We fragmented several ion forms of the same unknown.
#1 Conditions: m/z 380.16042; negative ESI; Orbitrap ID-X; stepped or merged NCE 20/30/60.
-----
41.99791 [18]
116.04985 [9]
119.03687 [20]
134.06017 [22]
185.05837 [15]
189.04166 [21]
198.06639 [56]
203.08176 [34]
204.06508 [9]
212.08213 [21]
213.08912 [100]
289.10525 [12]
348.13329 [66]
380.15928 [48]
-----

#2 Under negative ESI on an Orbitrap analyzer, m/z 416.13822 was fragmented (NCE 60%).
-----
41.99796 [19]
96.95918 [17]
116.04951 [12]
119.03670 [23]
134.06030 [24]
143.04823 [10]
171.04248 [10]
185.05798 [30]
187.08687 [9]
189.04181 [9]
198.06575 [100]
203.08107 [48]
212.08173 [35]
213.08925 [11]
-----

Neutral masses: 381.1677 from 380.16042 as [M-H]-; 381.1688 from 416.13822 as [M+Cl]-.
formula: C21H23N3O4
fragments: from the [M+Cl]- precursor, 187.08687 C11H11N2O-, 41.99796 CNO-
name: EiM08-20111
smiles: COC(=O)C(Cc1ccccc1)NC(=O)c1cc(C(C)C)nc2onc(C)c12
